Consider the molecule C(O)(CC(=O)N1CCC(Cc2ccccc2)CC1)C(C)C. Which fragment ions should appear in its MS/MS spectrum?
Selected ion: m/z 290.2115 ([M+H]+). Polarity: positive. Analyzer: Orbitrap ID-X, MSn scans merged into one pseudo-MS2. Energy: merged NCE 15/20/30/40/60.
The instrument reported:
Minor | 41.0385 65.0385 84.0808 131.0855 202.1228
Intermediate | 45.0334 69.0697 117.0698 272.2012
Dominant | 91.0541 176.1435 290.2119
